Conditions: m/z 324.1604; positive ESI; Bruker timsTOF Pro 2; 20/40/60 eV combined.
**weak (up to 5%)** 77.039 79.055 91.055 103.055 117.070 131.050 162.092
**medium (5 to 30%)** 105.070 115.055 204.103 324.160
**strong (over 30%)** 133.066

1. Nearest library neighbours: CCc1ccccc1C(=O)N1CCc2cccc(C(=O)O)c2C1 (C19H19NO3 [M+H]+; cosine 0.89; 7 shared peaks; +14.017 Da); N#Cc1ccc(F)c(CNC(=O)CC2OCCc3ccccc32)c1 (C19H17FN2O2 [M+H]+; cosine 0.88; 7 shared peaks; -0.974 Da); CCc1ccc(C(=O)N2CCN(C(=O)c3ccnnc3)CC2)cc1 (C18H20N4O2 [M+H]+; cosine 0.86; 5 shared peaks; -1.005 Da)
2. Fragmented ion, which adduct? [M+H]+
3. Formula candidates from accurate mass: C15H24F3NOS (+0.2 ppm), C20H21NO3 (+3.0 ppm), C12H22F5NO3 (+3.5 ppm), C15H19F2N5O (-8.2 ppm); 32 CHNOPSFCl formulas within 10 ppm
4. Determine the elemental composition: C20H21NO3
5. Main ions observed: 204.103 C12H14NO2+, 162.092 C10H12NO+, 133.066 C9H9O+, 115.055 C9H7+, 105.070 C8H9+, 103.055 C8H7+, 79.055 C6H7+, 77.039 C6H5+
6. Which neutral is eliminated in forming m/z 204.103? C8H8O
7. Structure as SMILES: Cc1ccc2c(c1)CN(C(=O)C1OCCc3ccccc31)CCO2
8. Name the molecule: 4-(3,4-dihydro-1H-2-benzopyran-1-carbonyl)-7-methyl-2,3,4,5-tetrahydro-1,4-benzoxazepine
